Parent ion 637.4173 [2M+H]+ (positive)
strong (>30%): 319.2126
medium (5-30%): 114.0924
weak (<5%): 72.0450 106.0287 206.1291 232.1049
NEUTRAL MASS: 318.2056
FORMULA: C17H26N4O2
FRAGMENTS: 319.2126 C17H27N4O2+; 114.0924 C6H12NO+; 72.0450 C3H6NO+
RDBE: 7
SMILES: CCN(C(=O)N1CCCN(C(=O)c2ccncc2)CC1)C(C)C
INSTRUMENT: Bruker timsTOF Pro 2
COLLISION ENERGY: 20/40/60 eV combined
CCS: 259.4
